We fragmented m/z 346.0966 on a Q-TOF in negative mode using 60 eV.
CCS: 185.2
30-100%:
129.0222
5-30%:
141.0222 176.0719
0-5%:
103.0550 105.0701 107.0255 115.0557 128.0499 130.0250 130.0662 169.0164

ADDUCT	[M-H]-
FORMULA	C17H18ClN3O3
SMILES	Cc1nn(CC(=O)N2Cc3ccccc3CC2C(=O)O)c(C)c1Cl
